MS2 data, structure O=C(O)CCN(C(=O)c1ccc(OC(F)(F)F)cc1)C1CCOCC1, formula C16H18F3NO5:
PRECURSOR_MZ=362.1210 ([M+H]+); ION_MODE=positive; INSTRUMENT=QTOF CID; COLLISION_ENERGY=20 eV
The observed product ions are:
mz_array = [83.0497,85.0653,114.0922,156.1028,189.0166,218.0429,220.0594,260.0532,278.0641,302.0992,344.1109,362.1217]
intensity_array = [27,58,297,63,999,35,21,384,348,52,180,176]
Collision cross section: 178.5
